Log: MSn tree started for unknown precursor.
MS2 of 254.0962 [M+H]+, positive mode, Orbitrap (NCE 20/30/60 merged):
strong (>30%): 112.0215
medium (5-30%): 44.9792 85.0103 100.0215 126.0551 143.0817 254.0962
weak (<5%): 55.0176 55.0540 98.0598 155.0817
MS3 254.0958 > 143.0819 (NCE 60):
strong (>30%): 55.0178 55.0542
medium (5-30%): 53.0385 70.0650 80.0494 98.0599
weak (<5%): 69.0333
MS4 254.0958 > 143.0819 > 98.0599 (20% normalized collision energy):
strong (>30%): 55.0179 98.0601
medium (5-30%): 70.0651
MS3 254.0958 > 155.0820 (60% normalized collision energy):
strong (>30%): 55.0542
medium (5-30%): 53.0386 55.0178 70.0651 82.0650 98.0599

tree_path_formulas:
C11H16N3O2S+ -(C5H5NS)-> C6H11N2O2+ -(CH3NO)-> C5H8NO+
C11H16N3O2S+ -(C4H5NS)-> C7H11N2O2+
Formula	C11H15N3O2S
Smiles	Cc1ncsc1CNC(=O)C1CCNC(=O)C1
